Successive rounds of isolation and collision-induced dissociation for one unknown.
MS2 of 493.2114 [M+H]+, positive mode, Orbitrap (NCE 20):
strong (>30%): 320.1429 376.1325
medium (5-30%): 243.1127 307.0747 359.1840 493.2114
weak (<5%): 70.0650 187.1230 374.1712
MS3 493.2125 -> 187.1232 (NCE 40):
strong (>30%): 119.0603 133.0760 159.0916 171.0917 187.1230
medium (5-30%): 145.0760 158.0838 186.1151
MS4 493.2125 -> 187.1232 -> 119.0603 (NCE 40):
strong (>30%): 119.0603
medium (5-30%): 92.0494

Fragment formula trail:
C23H33N4O6S+ -(C11H18N2O6S)-> C12H15N2+ -(C5H8)-> C7H7N2+
Q: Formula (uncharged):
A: C23H32N4O6S
Q: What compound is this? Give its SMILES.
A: O=C(CN1C(=O)C2CCCCN2c2ccc(S(=O)(=O)N3CCCC3)cc21)NCC1COCCO1
